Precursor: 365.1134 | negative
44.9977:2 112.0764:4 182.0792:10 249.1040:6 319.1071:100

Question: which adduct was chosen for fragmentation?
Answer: [M+HCOO]-
Question: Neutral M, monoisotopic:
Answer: 320.1148
Question: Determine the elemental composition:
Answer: C14H16F4N2O2
Question: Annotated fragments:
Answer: 319.1071 C14H15F4N2O2-, 249.1040 C13H14FN2O2-, 112.0764 C6H10NO-
Question: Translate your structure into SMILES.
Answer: O=C(Nc1cccc(F)c1)N1CCC(C(O)C(F)(F)F)CC1
Question: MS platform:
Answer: Orbitrap ID-X
Question: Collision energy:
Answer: NCE 15
